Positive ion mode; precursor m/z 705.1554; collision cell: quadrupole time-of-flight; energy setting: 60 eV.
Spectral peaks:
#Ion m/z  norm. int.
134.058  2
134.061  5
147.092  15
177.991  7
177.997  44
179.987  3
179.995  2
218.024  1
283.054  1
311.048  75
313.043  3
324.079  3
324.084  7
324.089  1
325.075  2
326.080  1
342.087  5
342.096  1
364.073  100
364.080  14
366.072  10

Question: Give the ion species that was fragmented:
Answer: [2M+Na]+
Question: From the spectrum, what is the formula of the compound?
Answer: C17H15N3O3S
Question: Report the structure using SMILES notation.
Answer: CNC(=O)c1ccc(C)c(NC(=O)c2csc(-c3ccoc3)n2)c1
